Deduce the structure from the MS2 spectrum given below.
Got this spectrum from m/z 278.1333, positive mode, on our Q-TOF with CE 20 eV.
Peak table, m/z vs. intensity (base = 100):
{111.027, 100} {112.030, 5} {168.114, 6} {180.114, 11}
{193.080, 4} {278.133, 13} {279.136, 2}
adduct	[M+H]+
formula	C14H19N3OS
smiles	Cc1ccsc1CNC1CCOC1c1nccn1C
